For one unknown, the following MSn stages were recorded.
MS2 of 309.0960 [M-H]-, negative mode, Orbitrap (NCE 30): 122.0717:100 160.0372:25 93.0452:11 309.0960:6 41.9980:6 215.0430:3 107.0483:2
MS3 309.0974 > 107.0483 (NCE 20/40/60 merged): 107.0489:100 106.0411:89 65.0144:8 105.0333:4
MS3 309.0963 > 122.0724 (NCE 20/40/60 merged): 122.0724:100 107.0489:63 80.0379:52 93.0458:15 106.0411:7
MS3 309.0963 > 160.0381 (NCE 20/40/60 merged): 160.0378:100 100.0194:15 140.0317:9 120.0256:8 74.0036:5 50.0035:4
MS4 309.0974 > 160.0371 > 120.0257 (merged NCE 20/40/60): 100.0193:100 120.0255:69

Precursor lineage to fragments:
C14H12F3N4O- -(C9H7F3NO)-> C5H5N3-
C14H12F3N4O- -(C8H4F3NO)-> C6H8N3-
C14H12F3N4O- -(C7H7N3O)-> C7H5F3N- -(F2H2)-> C7H3FN-
{"formula": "C14H13F3N4O", "smiles": "O=C(Nc1ccccc1C(F)(F)F)N1CCc2nc[nH]c2C1", "name": "N-[2-(TRIFLUOROMETHYL)PHENYL]-1H,4H,5H,6H,7H-IMIDAZO[4,5-C]PYRIDINE-5-CARBOXAMIDE"}
